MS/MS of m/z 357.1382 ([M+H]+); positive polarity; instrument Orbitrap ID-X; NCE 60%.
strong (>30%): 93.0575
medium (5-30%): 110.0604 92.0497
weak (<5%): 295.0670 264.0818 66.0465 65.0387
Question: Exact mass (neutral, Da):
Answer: 356.1307
Question: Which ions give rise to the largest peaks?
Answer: 93.0575 C6H7N+; 92.0497 C6H6N+
Question: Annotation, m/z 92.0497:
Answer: C6H6N+
Question: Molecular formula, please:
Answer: C18H20N4O2S
Question: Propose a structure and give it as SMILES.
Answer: CCCc1cnc2c(c1SCc1ccccn1)c(=O)n(C)c(=O)n2C
